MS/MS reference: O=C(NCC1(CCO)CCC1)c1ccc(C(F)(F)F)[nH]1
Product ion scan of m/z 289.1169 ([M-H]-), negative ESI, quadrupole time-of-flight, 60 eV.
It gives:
HIGH [above 30% of base peak]: [113.009 [C5HF2N-], 133.015 [C5H2F3N-], 134.022 [C5H3F3N-]]
MID [5-30%]: [74.003 [C5N-], 94.010 [C5HFN-], 112.000 [C5F2N-], 161.009 [C6H2F3NO-], 171.056, 191.063]
LOW [below 5%]: [76.020, 96.046]
CCS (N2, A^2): 163.3
